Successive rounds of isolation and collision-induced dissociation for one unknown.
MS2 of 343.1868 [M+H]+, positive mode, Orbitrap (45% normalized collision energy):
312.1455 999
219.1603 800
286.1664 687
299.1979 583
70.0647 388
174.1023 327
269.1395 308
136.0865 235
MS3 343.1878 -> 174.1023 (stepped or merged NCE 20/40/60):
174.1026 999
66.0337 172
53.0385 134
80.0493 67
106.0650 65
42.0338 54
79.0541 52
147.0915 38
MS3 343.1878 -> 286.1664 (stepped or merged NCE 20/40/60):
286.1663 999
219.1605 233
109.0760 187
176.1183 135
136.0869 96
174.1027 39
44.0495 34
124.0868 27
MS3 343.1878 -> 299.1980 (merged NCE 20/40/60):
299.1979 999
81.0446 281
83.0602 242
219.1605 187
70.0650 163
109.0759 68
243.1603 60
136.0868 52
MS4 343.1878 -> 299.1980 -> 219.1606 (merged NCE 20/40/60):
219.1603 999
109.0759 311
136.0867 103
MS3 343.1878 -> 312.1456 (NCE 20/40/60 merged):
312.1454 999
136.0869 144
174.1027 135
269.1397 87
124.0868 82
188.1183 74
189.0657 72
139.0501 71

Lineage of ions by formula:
C17H23N6O2+ -(C7H11N3O2)-> C10H12N3+
C17H23N6O2+ -(CO2)-> C16H23N6+ -(C4H4N2)-> C12H19N4+
C17H23N6O2+ -(CH5N)-> C16H18N5O2+
Formula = C17H22N6O2
Smiles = Cc1ncnc(N2CC3CN(c4cc(=O)n(C)c(=O)[nH]4)CC3C2)c1C
